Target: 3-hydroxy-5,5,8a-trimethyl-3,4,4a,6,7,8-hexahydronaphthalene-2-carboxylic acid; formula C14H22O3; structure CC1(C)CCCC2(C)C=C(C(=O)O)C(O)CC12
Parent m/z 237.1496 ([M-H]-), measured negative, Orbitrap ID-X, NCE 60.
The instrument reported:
mz	Rel. Int.	assignment
41.003	0.17	C2HO-
69.034	0.46	C4H5O-
80.027	0.15	C5H4O-
93.034	0.12	C6H5O-
95.050	0.22	C6H7O-
107.050	0.39	C7H7O-
109.066	0.13	C7H9O-
123.081	0.08	C8H11O-
135.081	0.07	C9H11O-
147.081	0.16	C10H11O-
161.097	0.07	C11H13O-
163.113	0.51	C11H15O-
175.112	0.09	C12H15O-
177.128	0.09	C12H17O-
191.143	1.00	C13H19O-
193.159	0.23	C13H21O-
